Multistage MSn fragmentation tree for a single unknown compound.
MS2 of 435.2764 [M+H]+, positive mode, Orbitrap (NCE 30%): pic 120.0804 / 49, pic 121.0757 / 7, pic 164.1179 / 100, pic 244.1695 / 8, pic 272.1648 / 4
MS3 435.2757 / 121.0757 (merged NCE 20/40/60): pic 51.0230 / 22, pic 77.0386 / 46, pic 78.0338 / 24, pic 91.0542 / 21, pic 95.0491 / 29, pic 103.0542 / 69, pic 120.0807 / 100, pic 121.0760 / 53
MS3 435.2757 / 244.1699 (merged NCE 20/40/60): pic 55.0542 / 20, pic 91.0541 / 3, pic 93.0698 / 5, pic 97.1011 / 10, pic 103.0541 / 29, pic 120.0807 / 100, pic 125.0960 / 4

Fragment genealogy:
C26H35N4O2+, minus C19H26N2O2 gives C7H9N2+
C26H35N4O2+, minus C10H13N3O gives C16H22NO+
{"formula": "C26H34N4O2", "smiles": "O=C(CC1CCCCC1)NC(Cc1ccccc1)C(=O)N1CCN(c2ccccn2)CC1", "name": "2-CYCLOHEXYL-N-{1-OXO-3-PHENYL-1-[4-(PYRIDIN-2-YL)PIPERAZIN-1-YL]PROPAN-2-YL}ACETAMIDE"}
